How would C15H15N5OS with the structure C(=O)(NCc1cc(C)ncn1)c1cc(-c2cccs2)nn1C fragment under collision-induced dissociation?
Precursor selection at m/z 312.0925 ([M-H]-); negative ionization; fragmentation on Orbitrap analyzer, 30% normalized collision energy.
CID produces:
> 148.0509 100;
> 163.0328 35;
> 107.9908 34;
> 120.0561 17;
> 54.0344 14;
> 312.0923 5;
> 207.0225 2
